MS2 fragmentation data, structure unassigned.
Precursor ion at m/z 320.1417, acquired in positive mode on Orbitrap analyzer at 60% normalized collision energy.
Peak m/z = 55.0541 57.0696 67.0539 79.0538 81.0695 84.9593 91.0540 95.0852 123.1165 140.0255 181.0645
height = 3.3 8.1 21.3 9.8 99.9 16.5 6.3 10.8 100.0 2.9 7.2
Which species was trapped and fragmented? [M+H]+. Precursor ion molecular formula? C18H23ClNO2+. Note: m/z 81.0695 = C6H9+. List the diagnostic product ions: 57.0696 = butyl cation. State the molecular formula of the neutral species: C18H22ClNO2. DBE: 8. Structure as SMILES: c1cc(Cl)c(C)c(NC(=O)C23CCC(C)(C(=O)C2)C3(C)C)c1.
